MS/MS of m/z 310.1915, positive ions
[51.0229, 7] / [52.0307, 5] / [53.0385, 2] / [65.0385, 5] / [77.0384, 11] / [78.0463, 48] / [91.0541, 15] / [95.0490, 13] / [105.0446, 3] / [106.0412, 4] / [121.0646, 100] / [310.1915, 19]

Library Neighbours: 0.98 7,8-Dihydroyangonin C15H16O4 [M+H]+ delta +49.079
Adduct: [M+H]+
Neutral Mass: 309.1841
Candidate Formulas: C19H23N3O (+0.4 ppm), C11H25ClFN7 (-0.6 ppm), C16H24FN3O2 (-3.3 ppm); 7 CHNOPSFCl formulas within 5 ppm
Formula: C19H23N3O
Fragments: 121.0646 C8H9O+; 95.0490 C6H7O+; 91.0541 C7H7+; 78.0463 C6H6+; 77.0384 C6H5+
Smiles: c1ccc2nc(NCc3ccc(OC)cc3)n(CCCC)c2c1
Name: N-(1-butyl-1H-benzimidazol-2-yl)-N-(4-methoxybenzyl)amine
Instrument: Orbitrap ID-X, MSn scans merged into one pseudo-MS2
Collision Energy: NCE 20/30/40/60 merged
